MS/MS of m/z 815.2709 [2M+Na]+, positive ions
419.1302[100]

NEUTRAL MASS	396.1398
FORMULA	C21H18F2N4O2
INSTRUMENT	Bruker timsTOF Pro 2
COLLISION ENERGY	40 eV
CCS	278.2
